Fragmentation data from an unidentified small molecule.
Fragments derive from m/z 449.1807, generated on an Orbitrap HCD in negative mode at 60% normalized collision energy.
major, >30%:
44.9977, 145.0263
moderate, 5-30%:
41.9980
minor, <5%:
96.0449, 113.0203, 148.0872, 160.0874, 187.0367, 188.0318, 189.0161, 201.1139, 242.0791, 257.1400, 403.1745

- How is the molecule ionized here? [M+HCOO]-
- Which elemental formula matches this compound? C21H23F3N4O
- What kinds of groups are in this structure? amide, benzene ring, piperidine, trifluoromethyl
- What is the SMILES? O=C(NC1CCN(c2cc3c(nn2)CCCC3)CC1)c1cccc(C(F)(F)F)c1
